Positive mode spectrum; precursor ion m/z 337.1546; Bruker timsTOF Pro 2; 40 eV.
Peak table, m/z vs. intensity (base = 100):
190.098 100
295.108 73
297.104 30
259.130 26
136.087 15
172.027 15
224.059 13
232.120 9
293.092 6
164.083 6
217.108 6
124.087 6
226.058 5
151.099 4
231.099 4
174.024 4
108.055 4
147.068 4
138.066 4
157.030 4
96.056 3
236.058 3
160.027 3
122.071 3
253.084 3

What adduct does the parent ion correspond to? [M+H]+. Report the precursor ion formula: C15H22ClN6O+. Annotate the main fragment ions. 295.108 C12H16ClN6O+, 259.130 C12H15N6O+, 190.098 C10H12N3O+. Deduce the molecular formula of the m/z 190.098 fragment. C10H12N3O+. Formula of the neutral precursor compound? C15H21ClN6O. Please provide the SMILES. CC(C)n1cnnc1C1CCN(c2cnn(C)c(=O)c2Cl)CC1. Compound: 4-chloro-2-methyl-5-{4-[4-(propan-2-yl)-4H-1,2,4-triazol-3-yl]piperidin-1-yl}-2,3-dihydropyridazin-3-one.
